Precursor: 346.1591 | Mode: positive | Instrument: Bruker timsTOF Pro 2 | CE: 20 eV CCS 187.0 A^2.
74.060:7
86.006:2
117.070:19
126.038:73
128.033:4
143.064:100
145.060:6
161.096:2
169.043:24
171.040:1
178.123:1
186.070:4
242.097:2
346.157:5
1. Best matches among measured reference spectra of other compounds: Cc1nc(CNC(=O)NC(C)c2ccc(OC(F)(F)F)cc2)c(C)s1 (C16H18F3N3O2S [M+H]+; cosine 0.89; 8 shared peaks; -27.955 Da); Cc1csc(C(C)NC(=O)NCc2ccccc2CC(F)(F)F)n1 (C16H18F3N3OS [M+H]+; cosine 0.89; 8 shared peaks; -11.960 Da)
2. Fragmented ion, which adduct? [M+H]+
3. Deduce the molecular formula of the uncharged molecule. C18H23N3O2S
4. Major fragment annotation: 186.070 C7H12N3OS+, 169.043 C7H9N2OS+, 143.064 C6H11N2S+, 126.038 C6H8NS+, 117.070 C9H9+, 74.060 C3H8NO+
5. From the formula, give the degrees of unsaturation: 9
6. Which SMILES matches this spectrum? CCC(NC(=O)NC1CCOC(c2ccccc2)C1)c1nccs1
